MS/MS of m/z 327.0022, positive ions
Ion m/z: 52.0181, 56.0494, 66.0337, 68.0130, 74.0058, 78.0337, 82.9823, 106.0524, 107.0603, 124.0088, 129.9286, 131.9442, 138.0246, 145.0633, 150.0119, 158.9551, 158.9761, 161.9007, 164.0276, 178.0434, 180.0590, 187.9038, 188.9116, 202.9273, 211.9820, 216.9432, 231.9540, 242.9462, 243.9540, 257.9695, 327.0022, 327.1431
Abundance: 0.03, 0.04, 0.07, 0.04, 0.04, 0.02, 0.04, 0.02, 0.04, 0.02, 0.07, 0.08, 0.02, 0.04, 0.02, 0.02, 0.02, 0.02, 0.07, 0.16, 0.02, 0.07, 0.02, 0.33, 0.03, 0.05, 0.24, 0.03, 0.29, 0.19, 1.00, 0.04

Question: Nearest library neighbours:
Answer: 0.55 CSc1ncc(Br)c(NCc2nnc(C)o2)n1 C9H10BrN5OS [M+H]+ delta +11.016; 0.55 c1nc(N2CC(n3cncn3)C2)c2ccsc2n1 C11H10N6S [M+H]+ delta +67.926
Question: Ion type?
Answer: [M+H]+
Question: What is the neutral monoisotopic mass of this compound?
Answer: 325.9949
Question: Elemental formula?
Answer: C10H11BrN6S
Question: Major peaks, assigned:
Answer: 257.9695 C8H9BrN3S+; 243.9540 C7H7BrN3S+; 231.9540 C6H7BrN3S+; 202.9273 C5H4BrN2S+; 178.0434 C8H8N3S+
Question: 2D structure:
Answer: CSc1ncc(Br)c(N2CC(n3nccn3)C2)n1
Question: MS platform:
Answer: Orbitrap ID-X, MSn scans merged into one pseudo-MS2
Question: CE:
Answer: NCE 20/40/45/60 merged
